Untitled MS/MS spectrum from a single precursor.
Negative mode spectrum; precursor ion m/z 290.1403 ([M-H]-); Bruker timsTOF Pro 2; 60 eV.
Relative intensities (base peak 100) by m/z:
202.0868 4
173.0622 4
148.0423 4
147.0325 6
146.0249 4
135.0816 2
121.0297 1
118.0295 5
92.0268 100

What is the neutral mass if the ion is [M-H]-? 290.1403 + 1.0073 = 291.1476 Da.
Of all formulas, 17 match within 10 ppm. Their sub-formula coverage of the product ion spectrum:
C16H21NO4 +1.8 ppm, 100%
C10H22N5O3P +5.3 ppm, 90%
C14H18FN5O -6.7 ppm, 93%
C9H18FN7O3 +7.1 ppm, 93%
For C16H21NO4, m/z 173.0622 corresponds to C11H9O2-; C14H18FN5O offers no such fragment.
C16H21NO4 explains the most fragment signal, so it is taken as the formula (+1.8 ppm, 7 rings plus double bonds).
MS2 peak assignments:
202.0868 C12H12NO2-, loss of C4H8O2
173.0622 C11H9O2-, loss of C5H11NO2
148.0423 C8H6NO2-, loss of C8H14O2
147.0325 C8H5NO2-, loss of C8H15O2
146.0249 C8H4NO2-, loss of C8H16O2
118.0295 C7H4NO-, loss of C9H16O3
92.0268 C6H4O-, loss of C10H16NO3
Rough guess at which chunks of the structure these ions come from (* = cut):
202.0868 *Oc1cccc(C(=O)N2CCC(*)(C)C2)c1
92.0268 *Oc1cccc(*)c1
Result: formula C16H21NO4, SMILES CCCOc1cccc(C(=O)N2CCC(C)(C(=O)O)C2)c1
Record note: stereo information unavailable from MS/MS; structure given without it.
